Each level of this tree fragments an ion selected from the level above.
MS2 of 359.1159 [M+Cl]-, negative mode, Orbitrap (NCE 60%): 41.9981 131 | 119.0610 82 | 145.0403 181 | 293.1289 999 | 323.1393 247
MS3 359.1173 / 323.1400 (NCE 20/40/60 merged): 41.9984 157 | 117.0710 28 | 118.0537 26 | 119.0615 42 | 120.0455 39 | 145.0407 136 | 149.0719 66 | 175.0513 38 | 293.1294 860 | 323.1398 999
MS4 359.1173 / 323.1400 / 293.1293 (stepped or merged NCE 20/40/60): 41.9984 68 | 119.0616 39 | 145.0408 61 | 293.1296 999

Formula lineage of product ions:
C19H20ClN2O3-, minus ClH gives C19H19N2O3-, minus CH2O gives C18H17N2O2-
Composition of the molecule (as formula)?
C19H20N2O3
Write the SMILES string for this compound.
O=C(Nc1cnc2c(c1)COCC2)c1cccc(C2CCOC2)c1
